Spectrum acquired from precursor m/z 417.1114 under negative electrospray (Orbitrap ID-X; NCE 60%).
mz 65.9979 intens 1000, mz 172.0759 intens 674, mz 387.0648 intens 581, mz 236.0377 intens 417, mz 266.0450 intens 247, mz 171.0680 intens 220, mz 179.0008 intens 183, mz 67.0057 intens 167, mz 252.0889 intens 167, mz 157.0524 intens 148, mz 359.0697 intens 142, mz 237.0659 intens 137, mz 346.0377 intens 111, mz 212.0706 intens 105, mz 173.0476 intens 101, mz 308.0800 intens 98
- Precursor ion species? [M-H]-
- Neutral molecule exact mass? 418.1199
- Possible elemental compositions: C15H29Cl2N2O5P (-1.0 ppm), C20H22N2O6S (-2.8 ppm), C20H19F5O4 (-4.0 ppm), C18H22ClF3N4S (-4.6 ppm); 111 CHNOPSFCl formulas within 5 ppm
- Which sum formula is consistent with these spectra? C20H22N2O6S
- Fragment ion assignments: 387.0648 C18H15N2O6S-, 359.0697 C17H15N2O5S-, 236.0377 C11H10NO3S-, 172.0759 C11H10NO-, 157.0524 C10H7NO-
- What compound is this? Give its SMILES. COc1cc(NS(=O)(=O)c2ccc(-c3c(C)noc3C)cc2)cc(OC)c1OC
- Library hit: 4-(3,5-DIMETHYL-1,2-OXAZOL-4-YL)-N-(3,4,5-TRIMETHOXYPHENYL)BENZENE-1-SULFONAMIDE
